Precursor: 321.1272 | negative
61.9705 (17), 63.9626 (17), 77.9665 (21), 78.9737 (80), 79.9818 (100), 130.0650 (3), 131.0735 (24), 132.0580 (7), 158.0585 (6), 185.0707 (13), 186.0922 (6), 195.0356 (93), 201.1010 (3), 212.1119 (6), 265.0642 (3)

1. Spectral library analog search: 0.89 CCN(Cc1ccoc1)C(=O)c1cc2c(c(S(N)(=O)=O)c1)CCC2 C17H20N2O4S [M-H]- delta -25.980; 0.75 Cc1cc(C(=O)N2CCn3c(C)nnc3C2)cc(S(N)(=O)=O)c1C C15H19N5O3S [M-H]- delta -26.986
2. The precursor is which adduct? [M-H]-
3. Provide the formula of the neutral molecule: C16H22N2O3S
4. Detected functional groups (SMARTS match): amide, sulfonamide, benzene ring
5. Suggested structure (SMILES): C=C(C)CN(CC)C(=O)c1cc2c(c(S(N)(=O)=O)c1)CCC2
6. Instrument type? Bruker timsTOF Pro 2
7. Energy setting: 60 eV
8. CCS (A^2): 181.4
